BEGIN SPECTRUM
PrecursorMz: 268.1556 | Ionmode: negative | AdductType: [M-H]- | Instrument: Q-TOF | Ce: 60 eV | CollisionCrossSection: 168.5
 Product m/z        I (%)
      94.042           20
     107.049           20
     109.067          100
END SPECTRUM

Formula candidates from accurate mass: C14H23NO4 (+0.6 ppm), C11H24FNO5 (-3.6 ppm), C15H24FNS (+5.7 ppm); 11 CHNOPSFCl formulas within 10 ppm
State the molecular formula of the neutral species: C14H23NO4
Annotation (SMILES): C(=C)(C)CC(C)C(=O)N1CCC(COC)(C(=O)O)C1
